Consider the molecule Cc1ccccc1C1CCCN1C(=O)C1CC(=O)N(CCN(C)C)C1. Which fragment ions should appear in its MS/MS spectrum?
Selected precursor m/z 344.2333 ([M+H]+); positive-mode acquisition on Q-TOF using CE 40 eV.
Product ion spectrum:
peak_mz,abundance
72.0808,3
82.0651,6
105.0703,4
110.0605,69
145.1017,17
174.1280,4
299.1761,100
344.2329,5
